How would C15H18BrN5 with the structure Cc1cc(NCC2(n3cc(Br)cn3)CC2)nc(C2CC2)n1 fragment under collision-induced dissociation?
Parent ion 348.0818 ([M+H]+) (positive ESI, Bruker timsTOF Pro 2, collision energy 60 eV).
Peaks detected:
68.0500 8 C4H6N+
83.0614 25
91.0544 9
92.0496 16 C6H6N+
93.0574 32
94.0659 8
119.0610 19 C7H7N2+
119.9452 7
120.0693 8 C7H8N2+
133.0765 41 C8H9N2+
143.9451 9
146.9553 100 C3H4BrN2+
148.0885 7 C8H10N3+
150.1035 58 C8H12N3+
158.9558 42 C4H4BrN2+
162.1026 10 C9H12N3+
172.0869 8 C10H10N3+
174.1027 7 C10H12N3+
186.1030 9 C11H12N3+
